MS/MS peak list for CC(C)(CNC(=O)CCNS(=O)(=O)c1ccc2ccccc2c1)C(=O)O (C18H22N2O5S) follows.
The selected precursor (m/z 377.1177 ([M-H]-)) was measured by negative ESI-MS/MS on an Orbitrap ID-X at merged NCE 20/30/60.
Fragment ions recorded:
High (above 30% of base peak)	142.0656	170.0810 [C8H12NO3-]	206.0268 [C10H8NO2S-]	377.1158 [C18H21N2O5S-]
Mid (5-30%)	41.9980 [CNO-]	58.0292 [C2H4NO-]	70.0292 [C3H4NO-]	116.0710 [C5H10NO2-]	277.0636 [C13H13N2O3S-]
Low (below 5%)	79.9806 [H2NO2S-]	158.0812 [C7H12NO3-]
